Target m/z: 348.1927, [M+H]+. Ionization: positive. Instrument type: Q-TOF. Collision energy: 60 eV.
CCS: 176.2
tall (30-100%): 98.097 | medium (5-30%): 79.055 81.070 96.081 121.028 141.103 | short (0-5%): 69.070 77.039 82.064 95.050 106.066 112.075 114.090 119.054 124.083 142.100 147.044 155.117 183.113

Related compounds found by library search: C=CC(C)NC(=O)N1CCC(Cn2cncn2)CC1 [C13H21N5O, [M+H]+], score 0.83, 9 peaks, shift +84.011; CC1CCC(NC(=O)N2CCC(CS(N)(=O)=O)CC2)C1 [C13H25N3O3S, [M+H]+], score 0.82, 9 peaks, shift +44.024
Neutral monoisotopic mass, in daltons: 347.1845
Possible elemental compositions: C16H30NO5P (-2.1 ppm), C18H25N3O4 (+2.6 ppm), C16H27F2N3OS (+3.3 ppm); 35 CHNOPSFCl formulas within 10 ppm
Composition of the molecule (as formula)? C18H25N3O4
Determine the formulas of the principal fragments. 141.103 C7H13N2O+, 98.097 C6H12N+, 81.070 C6H9+
Compute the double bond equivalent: 8
What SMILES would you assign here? CC(=O)NCC1CCN(C(=O)NCC2COc3ccccc3O2)CC1
